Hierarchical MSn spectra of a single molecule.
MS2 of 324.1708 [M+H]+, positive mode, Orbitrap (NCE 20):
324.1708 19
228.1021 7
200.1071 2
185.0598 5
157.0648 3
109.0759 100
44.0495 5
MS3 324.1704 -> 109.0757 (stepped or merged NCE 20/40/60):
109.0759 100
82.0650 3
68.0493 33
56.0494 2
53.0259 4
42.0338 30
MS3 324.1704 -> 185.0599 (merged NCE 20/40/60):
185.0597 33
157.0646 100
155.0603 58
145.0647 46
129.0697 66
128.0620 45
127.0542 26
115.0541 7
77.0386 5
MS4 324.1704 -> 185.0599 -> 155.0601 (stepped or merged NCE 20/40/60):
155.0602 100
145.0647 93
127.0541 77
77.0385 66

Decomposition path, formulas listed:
C19H22N3O2+ -(C13H13NO2)-> C6H9N2+
C19H22N3O2+ -(C7H13N3)-> C12H9O2+
1. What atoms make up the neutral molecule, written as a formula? C19H21N3O2
2. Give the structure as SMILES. Cc1nn(C)cc1CN(C)C(=O)COc1ccc2ccccc2c1
